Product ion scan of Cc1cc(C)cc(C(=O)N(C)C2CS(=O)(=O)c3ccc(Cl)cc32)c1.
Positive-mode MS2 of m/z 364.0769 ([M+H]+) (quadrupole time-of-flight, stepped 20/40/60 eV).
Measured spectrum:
mz,intensity,formula
300.981,7,
207.070,100,
184.022,7,
133.065,79,C9H9O+
Ion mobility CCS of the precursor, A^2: 266.2
